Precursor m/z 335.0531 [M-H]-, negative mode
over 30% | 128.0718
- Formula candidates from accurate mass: C15H16N2O3S2 (+0.4 ppm), C9H18FO10P (-5.3 ppm), C12H17ClF4O2S (+8.9 ppm), C10H20Cl2FN2O3P (+9.3 ppm); 114 CHNOPSFCl formulas within 10 ppm
- Which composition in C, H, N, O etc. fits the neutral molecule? C15H16N2O3S2
- PRECURSOR_FORMULA: C15H15N2O3S2-
- Which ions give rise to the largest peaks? 128.0718 C6H10NO2-
- Structural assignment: O=C(O)C1CCCN(C(=O)Cc2csc(-c3cccs3)n2)C1
- Identified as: 1-{2-[2-(thiophen-2-yl)-1,3-thiazol-4-yl]acetyl}piperidine-3-carboxylic acid
- Which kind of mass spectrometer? Bruker timsTOF Pro 2
- Which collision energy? 40 eV
- Collision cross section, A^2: 183.2
